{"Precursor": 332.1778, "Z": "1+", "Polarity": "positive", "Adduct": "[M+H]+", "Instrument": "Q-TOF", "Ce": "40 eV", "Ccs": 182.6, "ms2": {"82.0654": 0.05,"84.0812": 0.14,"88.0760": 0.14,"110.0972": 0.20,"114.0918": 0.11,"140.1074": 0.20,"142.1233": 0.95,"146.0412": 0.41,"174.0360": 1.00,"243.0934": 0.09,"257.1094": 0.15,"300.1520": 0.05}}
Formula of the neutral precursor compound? C18H22FN3O2. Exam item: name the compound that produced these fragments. 8-fluoro-N-[1-(2-methoxyethyl)piperidin-4-yl]quinoline-3-carboxamide. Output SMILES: COCCN1CCC(NC(=O)c2cnc3c(F)cccc3c2)CC1.
